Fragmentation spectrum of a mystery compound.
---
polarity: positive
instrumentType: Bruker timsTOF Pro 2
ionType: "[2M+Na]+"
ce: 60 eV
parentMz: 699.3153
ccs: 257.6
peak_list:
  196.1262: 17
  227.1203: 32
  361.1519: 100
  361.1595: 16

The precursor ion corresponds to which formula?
C40H44N4NaO6+
Which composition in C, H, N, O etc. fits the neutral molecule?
C20H22N2O3
Structural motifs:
amide; lactam; phenol; benzene ring
Compound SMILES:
O=C(Cc1ccccc1O)NCC1CC(=O)N(Cc2ccccc2)C1
